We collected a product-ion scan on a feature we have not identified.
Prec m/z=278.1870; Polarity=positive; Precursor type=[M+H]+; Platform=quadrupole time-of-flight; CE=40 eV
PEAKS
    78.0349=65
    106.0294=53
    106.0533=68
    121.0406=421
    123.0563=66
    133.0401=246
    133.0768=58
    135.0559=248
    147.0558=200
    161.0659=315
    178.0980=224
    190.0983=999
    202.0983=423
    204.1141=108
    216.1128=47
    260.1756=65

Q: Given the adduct [M+H]+, what is the neutral mass? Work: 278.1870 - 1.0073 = 277.1797 Da.
8 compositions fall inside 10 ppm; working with C15H23N3O2 (+2.5 ppm; RDBE 6).
Fragment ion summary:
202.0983 C11H12N3O+, loss of C4H12O
190.0983 C10H12N3O+, loss of C5H12O
135.0559 C7H7N2O+, loss of C8H17NO
133.0401 C7H5N2O+, loss of C8H19NO
121.0406 C6H5N2O+, loss of C9H19NO
Assign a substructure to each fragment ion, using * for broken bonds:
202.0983 *C(*)CNc1ccc(C(=O)NCC=C)cn1
190.0983 *CNc1ccc(C(=O)NCC=C)cn1
The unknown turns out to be 6-[(2-hydroxy-4-methylpentyl)amino]-N-(prop-2-en-1-yl)pyridine-3-carboxamide; its formula is C15H23N3O2 and its SMILES is C=CCNC(=O)c1ccc(NCC(O)CC(C)C)nc1.
